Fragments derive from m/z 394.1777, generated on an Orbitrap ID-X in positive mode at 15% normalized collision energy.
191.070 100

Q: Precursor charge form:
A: [M+H]+
Q: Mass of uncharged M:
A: 393.1689
Q: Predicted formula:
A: C22H23N3O4
Q: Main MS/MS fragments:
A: 191.070 C11H11O3+
Q: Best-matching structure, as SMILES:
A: C=CCOc1cc(OC)ccc1C(=O)NC(C)c1nc(Cc2ccccc2)no1
